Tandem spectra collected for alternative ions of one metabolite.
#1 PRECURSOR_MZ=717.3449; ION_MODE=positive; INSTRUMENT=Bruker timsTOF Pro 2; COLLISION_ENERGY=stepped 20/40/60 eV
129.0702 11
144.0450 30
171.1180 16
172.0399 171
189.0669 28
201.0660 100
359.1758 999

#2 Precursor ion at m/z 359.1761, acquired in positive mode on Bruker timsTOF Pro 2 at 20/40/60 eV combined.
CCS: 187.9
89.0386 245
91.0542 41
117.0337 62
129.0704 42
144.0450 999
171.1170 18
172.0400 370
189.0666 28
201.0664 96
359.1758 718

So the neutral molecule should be 358.1688 from 717.3449 as [2M+H]+; 358.1688 from 359.1761 as [M+H]+.
Assigned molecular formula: C23H22N2O2. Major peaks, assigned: from the [2M+H]+ precursor, 359.1758 C23H23N2O2+; 201.0660 C11H9N2O2+; 172.0399 C10H6NO2+; 144.0450 C9H6NO+. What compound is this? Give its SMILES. O=C(c1cc2ccccc2c(=O)[nH]1)N1CC(c2ccccc2)C2CCCC21.
